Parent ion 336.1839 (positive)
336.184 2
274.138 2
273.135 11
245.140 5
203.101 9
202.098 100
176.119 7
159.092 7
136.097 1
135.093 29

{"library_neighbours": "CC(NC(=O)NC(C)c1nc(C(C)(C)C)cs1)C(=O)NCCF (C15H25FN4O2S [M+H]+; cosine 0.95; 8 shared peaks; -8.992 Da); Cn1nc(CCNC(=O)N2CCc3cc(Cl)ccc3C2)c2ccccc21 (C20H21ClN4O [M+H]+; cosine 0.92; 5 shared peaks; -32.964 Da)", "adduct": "[M+H]+", "formula": "C16H22FN5O2", "smiles": "CC(NC(=O)NCCc1nn(C)c2ccccc12)C(=O)NCCF", "instrument": "Bruker timsTOF Pro 2", "collision_energy": "20 eV", "ccs": "182.3"}
